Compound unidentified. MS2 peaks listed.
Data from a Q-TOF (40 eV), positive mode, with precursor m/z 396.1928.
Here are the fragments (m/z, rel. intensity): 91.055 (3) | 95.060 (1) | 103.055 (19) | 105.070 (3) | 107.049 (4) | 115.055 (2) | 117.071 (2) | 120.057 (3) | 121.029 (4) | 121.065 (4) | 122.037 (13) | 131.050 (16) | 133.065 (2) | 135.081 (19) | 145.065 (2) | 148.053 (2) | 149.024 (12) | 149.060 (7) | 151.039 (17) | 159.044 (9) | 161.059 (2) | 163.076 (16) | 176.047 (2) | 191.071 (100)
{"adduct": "[M+H]+", "formula": "C22H25N3O4", "smiles": "C=CCOc1ccc(C(=O)N2CCC(C(=O)Nc3ccccn3)CC2)cc1OC"}
